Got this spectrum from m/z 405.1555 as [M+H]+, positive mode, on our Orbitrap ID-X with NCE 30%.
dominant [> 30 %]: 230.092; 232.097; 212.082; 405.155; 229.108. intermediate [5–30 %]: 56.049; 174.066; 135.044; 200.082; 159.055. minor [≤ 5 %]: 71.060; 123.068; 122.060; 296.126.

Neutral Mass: 404.1485
Fragments: 232.097 C13H14NO3+; 229.108 C12H13N4O+; 212.082 C12H10N3O+; 200.082 C11H10N3O+; 174.066 C9H8N3O+; 135.044 C8H7O2+; 122.060 C7H8NO+; 56.049 C3H6N+
Formula: C22H20N4O4
Smiles: O=C(CC1COc2ccccc2O1)N1CC(n2nc(-c3ccncc3)ccc2=O)C1
